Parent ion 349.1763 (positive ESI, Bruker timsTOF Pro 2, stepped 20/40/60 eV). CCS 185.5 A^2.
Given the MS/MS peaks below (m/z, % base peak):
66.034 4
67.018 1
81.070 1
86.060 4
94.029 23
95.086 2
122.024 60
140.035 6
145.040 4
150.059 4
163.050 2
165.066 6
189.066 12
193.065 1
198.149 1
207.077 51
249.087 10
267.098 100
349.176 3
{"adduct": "[M+H]+", "formula": "C18H24N2O5", "name": "2-{4-[2-(cyclohexyloxy)pyridine-4-carbonyl]morpholin-3-yl}acetic acid", "smiles": "O=C(O)CC1COCCN1C(=O)c1ccnc(OC2CCCCC2)c1"}
